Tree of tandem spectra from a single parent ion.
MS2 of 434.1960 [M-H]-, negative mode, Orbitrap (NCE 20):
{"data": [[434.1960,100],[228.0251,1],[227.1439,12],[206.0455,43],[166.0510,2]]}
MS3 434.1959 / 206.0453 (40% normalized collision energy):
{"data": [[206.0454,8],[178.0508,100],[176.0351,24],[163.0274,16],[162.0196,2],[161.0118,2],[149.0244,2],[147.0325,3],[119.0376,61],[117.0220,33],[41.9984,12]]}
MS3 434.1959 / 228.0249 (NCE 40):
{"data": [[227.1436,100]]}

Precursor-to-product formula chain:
C26H28NO5-, minus C16H20O gives C10H8NO4-
Q: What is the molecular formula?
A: C26H29NO5
Q: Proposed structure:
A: C1C2CC3CC1CC(c1ccc(OCC(=O)Nc4cc(C(=O)OC)ccc4O)cc1)(C3)C2
